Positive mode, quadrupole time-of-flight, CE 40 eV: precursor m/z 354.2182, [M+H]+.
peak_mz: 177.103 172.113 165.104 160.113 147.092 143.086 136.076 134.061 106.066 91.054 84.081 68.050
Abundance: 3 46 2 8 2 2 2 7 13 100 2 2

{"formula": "C21H27N3O2", "name": "N-[(1-benzyl-3-hydroxypyrrolidin-3-yl)methyl]-N,5,6-trimethylpyridine-2-carboxamide", "smiles": "Cc1ccc(C(=O)N(C)CC2(O)CCN(Cc3ccccc3)C2)nc1C"}
